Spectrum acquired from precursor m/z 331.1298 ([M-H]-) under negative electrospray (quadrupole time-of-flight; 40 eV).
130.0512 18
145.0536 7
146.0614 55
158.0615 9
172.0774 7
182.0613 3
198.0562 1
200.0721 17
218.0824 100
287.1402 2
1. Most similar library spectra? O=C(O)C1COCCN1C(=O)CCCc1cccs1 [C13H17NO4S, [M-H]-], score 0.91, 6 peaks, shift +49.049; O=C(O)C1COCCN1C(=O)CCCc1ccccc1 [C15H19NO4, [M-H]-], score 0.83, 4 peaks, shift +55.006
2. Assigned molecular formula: C17H20N2O5
3. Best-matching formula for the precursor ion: C17H19N2O5-
4. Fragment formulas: 218.0824 C12H12NO3-, 146.0614 C9H8NO-, 130.0512 C5H8NO3-
5. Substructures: carboxylic acid, amide, lactam, benzene ring, morpholine
6. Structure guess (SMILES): O=C1Cc2cc(CCCC(=O)N3CCOCC3C(=O)O)ccc2N1
